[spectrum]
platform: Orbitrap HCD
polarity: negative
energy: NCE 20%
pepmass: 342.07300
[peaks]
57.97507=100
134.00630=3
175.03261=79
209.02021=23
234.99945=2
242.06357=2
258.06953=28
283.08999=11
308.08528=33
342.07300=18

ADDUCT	[M-H]-
FRAGMENTS	283.08999 C16H15N2OS-, 258.06953 C13H12N3OS-, 209.02021 C9H9N2S2-, 175.03261 C9H7N2S-, 57.97507 CNS-
FORMULA	C17H17N3OS2
SMILES	CC1=C(C(=O)Nc2ccccc2C)C(c2cccs2)NC(=S)N1
